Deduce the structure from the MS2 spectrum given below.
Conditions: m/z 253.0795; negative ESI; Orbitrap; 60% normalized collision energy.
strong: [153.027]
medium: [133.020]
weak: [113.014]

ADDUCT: [M-H]-
FORMULA: C12H12F2N2O2
SMILES: CC(C)C(C(=O)O)n1cnc2cc(F)c(F)cc21
